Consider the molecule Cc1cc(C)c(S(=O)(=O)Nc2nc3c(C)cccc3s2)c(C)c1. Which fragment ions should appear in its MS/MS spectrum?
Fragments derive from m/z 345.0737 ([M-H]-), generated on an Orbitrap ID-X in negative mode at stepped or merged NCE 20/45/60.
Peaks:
strong (>30%): 162.0254 [C8H6N2S-] 345.0738 [C17H17N2O2S2-]
medium (5-30%): 119.0863 [C9H11-] 183.0484 [C9H11O2S-]
weak (<5%): 63.9620 [O2S-] 161.0173 [C8H5N2S-] 163.0333 [C8H7N2S-] 178.0207
